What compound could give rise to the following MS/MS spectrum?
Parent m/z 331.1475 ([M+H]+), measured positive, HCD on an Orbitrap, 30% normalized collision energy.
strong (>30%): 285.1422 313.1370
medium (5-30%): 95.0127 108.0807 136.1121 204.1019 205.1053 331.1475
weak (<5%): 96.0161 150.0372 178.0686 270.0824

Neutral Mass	330.1402
Precursor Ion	C18H23N2O2S+
Fragments	313.1370 C18H21N2OS+; 285.1422 C17H21N2S+; 108.0807 C7H10N+
Neutral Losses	H2O (water) to 313.1370, CH2O2 (formic acid (or H2O + CO)) to 285.1422
Formula	C18H22N2O2S
Rdbe	9
Class	Aniline and substituted anilines
Groups	lactone; aniline nitrogen; benzene ring; thiazole
Smiles	CCCC1CC(C)(c2csc(Nc3ccc(C)cc3)n2)OC1=O
Name	5-Methyl-3-propyl-5-(2-p-tolylamino-thiazol-4-yl)-dihydro-furan-2-one
